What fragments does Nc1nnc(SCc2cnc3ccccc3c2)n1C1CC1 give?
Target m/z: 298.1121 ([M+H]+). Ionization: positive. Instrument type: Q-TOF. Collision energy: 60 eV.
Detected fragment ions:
115.0547 | 100%,
130.0657 | 84% C9H8N+,
174.0374 | 54% C10H8NS+,
143.0728 | 36% C10H9N+,
142.0653 | 33% C10H8N+,
128.0505 | 10% C9H6N+,
173.0301 | 10% C10H7NS+,
89.0396 | 8%,
103.0547 | 7%,
140.0501 | 6% C10H6N+,
129.0573 | 6% C9H7N+,
91.0551 | 3%
CCS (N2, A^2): 169.4
